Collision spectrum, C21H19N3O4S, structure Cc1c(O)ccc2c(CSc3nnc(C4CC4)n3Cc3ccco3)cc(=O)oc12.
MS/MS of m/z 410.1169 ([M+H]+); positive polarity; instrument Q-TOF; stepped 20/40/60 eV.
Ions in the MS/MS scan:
Peak: 81.0342 / 1.00 (C5H5O+)
Peak: 142.0442 / 0.21 (C5H8N3S+)
Peak: 182.0730 / 0.03
Peak: 241.0867 / 0.06
Peak: 251.0711 / 0.04
Peak: 269.0817 / 0.43
Peak: 342.0920 / 0.08 (C17H16N3O3S+)
Peak: 410.1187 / 0.19 (C21H20N3O4S+)
CCS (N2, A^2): 187.7
